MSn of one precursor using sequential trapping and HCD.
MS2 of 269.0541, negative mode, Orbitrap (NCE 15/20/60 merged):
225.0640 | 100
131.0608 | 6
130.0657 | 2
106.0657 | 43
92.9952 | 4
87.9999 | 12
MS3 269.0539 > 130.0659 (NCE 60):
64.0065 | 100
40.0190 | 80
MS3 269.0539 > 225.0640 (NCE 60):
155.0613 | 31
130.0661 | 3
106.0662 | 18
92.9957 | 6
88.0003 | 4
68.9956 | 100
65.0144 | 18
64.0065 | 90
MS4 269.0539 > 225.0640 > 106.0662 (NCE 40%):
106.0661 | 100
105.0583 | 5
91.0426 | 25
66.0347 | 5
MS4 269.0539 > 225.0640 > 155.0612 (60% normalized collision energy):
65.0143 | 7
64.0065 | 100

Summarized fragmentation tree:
C12H8F3N2O2- -(CO2)-> C11H8F3N2- -(CHF3)-> C10H7N2-
ADDUCT: [M-H]-
FORMULA: C12H9F3N2O2
SMILES: Cc1cccc(-n2ncc(C(=O)O)c2C(F)(F)F)c1
